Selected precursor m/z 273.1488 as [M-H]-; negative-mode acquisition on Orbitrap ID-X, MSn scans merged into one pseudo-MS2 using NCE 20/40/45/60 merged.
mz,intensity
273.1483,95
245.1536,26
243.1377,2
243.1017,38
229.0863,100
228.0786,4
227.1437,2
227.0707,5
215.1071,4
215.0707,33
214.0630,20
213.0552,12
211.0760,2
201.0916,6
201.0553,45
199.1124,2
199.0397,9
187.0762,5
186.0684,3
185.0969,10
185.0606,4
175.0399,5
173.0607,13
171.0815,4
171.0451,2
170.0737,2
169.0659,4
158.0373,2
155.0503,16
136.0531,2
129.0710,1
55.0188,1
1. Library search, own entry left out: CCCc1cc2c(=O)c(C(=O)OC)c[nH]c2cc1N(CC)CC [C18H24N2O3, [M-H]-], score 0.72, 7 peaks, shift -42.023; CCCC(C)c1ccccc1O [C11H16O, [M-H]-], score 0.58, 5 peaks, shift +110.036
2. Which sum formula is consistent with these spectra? C17H22O3
3. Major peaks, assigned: 245.1536 C16H21O2-, 243.1017 C15H15O3-, 229.0863 C14H13O3-, 215.0707 C13H11O3-, 201.0553 C12H9O3-
4. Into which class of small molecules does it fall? Organooxygen compounds / Carbonyl compounds
5. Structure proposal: CCC(C)C=C(C)C=Cc1cc(O)c(C)c(O)c1C=O
